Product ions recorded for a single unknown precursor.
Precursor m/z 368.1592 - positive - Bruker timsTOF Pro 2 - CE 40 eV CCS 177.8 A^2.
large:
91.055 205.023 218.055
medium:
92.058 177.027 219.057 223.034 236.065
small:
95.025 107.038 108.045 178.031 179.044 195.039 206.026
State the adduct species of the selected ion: [M+H]+. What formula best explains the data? C18H20F3N3O2. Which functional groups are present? amide, benzene ring, trifluoromethyl. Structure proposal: CCC(Cc1ccccc1)N(C)C(=O)c1ccc(OCC(F)(F)F)nn1.
